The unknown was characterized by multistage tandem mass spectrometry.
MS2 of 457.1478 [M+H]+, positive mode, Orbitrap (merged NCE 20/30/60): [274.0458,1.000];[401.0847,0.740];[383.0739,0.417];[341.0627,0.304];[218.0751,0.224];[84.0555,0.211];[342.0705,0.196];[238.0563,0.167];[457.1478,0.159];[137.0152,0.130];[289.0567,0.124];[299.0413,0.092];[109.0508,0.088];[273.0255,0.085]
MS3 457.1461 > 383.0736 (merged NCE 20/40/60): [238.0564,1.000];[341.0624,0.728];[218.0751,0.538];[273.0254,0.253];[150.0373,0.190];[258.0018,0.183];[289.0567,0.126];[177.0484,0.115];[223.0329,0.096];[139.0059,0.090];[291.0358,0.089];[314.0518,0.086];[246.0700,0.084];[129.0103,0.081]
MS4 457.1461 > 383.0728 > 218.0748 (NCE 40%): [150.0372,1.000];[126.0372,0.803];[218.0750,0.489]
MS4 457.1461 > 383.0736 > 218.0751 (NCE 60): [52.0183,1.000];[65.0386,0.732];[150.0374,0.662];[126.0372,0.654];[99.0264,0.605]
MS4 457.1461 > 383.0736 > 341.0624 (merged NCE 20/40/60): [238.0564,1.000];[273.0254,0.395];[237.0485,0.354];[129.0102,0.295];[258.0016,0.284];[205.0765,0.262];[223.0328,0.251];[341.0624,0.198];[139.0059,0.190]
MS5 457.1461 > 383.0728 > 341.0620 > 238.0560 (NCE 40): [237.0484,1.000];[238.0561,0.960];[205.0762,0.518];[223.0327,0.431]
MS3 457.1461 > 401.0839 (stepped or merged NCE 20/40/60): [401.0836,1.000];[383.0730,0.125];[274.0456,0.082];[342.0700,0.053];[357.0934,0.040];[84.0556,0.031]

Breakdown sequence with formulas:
C23H26ClN4O2S+ -(C4H10O)-> C19H16ClN4OS+ -(C8H4ClNO)-> C11H12N3S+
C23H26ClN4O2S+ -(C4H10O)-> C19H16ClN4OS+ -(C8H4ClNO)-> C11H12N3S+
C23H26ClN4O2S+ -(C4H10O)-> C19H16ClN4OS+ -(C2H2O)-> C17H14ClN4S+
C23H26ClN4O2S+ -(C4H8)-> C19H18ClN4O2S+
Question: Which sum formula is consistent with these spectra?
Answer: C23H25ClN4O2S
Question: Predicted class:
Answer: Thienodiazepines
Question: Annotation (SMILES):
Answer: Cc1sc2c(c1C)C(c1ccc(Cl)cc1)=NC(CC(=O)OC(C)(C)C)c1nnc(C)n1-2
Question: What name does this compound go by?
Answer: (-)-JQ1
